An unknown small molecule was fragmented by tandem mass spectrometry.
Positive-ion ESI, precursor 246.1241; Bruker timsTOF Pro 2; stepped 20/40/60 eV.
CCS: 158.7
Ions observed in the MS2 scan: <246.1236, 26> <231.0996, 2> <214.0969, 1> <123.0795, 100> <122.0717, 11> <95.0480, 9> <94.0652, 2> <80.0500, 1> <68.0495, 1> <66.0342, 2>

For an [M+H]+ ion, the uncharged species has mass 246.1241 - 1.0073 = 245.1168 Da.
Accurate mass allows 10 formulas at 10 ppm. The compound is C13H15N3O2 (+1.6 ppm, 8 rings plus double bonds).
Reading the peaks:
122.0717 C6H8N3+, loss of C7H8O2
95.0480 C6H7O+, loss of C7H9N3O
Candidate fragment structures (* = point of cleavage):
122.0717 *Cc1nnc2n1CCC2
Hence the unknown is COc1ccc(OCc2nnc3n2CCC3)cc1, corresponding to C13H15N3O2.
